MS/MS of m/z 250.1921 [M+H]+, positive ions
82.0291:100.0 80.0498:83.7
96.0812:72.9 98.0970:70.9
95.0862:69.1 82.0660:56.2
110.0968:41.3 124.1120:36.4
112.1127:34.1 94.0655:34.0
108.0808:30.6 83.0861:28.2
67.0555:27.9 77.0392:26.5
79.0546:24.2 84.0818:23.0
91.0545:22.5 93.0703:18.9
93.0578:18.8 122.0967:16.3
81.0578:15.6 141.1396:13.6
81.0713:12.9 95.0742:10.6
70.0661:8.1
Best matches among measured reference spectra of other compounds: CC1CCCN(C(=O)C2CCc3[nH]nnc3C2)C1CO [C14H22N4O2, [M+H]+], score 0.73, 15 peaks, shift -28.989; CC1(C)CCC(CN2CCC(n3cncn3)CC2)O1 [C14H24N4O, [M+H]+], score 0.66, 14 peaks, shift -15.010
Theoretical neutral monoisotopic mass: 249.1841
What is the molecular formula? C14H23N3O
For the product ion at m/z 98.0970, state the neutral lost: C8H12N2O
Structure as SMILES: CCc1nocc1CN1CCC2(CCCNC2)C1
Instrument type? Bruker timsTOF Pro 2
Which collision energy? 60 eV
CCS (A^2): 161.9
